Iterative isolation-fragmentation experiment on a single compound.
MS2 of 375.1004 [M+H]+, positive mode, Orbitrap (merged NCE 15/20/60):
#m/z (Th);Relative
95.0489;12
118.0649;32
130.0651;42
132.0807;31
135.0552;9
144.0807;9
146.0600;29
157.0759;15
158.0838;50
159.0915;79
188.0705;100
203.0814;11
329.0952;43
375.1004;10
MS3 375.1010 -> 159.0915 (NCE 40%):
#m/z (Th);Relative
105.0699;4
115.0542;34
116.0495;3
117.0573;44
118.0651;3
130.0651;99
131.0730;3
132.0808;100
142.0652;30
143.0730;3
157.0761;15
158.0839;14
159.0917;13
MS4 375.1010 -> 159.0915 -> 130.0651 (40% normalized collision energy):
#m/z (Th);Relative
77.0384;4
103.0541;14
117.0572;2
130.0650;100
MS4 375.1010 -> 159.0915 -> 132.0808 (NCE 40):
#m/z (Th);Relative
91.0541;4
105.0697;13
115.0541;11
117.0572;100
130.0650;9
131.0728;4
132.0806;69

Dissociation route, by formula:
C18H19N2O5S+ -(C8H8O5S)-> C10H11N2+ -(CH3N)-> C9H8N+
C18H19N2O5S+ -(C8H8O5S)-> C10H11N2+ -(CHN)-> C9H10N+
Question: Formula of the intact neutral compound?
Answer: C18H18N2O5S
Question: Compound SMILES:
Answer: COc1ccc(S(=O)(=O)NC(Cc2c[nH]c3ccccc23)C(=O)O)cc1
